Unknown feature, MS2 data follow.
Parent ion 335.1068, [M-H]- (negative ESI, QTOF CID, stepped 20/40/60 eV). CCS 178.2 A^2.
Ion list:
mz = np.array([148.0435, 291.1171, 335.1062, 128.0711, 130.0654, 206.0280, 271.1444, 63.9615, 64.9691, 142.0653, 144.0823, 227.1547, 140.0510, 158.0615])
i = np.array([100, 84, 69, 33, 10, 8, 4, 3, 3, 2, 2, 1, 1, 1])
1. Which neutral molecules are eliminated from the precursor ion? CO2 (carbon dioxide) to 291.1171
2. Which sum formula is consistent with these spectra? C16H20N2O4S
3. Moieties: carboxylic acid, nitrile, sulfonamide, benzene ring, piperidine
4. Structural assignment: Cc1cc(C#N)cc(C)c1CS(=O)(=O)N1CCCC(C(=O)O)C1
5. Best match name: 1-[(4-cyano-2,6-dimethylphenyl)methanesulfonyl]piperidine-3-carboxylic acid
